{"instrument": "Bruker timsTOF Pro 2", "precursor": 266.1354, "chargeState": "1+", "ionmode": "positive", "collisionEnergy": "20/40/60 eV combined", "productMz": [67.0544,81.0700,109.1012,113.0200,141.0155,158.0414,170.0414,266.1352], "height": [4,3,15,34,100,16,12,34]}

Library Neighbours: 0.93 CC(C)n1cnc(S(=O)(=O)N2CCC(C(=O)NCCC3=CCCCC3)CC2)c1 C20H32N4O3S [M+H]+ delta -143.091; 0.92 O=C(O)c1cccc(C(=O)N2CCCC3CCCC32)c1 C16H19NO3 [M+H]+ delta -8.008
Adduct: [M+H-CH3OH]+
Formula: C16H21F2NO2
Groups: amide; methoxy; benzene ring; aryl fluoride
Smiles: COCCC1(CNC(=O)c2cc(F)ccc2F)CCCC1
